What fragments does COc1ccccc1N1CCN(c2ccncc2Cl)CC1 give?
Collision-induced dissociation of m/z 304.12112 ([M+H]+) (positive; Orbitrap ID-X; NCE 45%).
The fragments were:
abundant (30-100%): 155.03694 146.05997 304.12134 127.01823 129.02131 | less abundant (5-30%): 114.01046 150.09130 141.02133 161.08355 133.05220 120.04437 134.05998 148.07560 136.07571 177.10232 128.02607 160.07569 121.05217 | low abundance (0-5%): 119.06033 118.06511
